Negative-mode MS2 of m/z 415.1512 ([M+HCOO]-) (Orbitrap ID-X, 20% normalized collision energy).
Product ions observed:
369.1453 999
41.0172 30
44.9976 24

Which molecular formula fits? C20H22N2O5. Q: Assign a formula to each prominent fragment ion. 369.1453 C20H21N2O5-. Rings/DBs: 11. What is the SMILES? COc1cc(OC)cc(C(=O)Nc2ccc(N3CCCC3=O)c(OC)c2)c1.
